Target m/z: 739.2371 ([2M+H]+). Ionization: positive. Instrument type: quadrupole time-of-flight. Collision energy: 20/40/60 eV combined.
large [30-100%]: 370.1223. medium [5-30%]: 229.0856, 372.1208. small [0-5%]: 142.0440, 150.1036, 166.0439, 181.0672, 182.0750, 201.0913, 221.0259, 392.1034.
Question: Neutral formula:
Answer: C19H19N3O3S
Question: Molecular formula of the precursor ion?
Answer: C38H39N6O6S2+
Question: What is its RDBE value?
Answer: 12
Question: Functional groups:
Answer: phenol, thioether, benzene ring
Question: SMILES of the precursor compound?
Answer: C=CCn1c(SCc2cc(=O)oc3c(C)c(O)ccc23)nnc1C1CC1
